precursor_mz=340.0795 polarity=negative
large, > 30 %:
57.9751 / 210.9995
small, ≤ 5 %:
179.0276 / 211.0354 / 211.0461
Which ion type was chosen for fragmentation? [M-H]-. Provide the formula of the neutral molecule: C14H19N3O3S2. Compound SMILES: Cc1sc2nc(SCCCC(=O)NCCO)[nH]c(=O)c2c1C. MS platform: Orbitrap ID-X. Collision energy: NCE 45%.
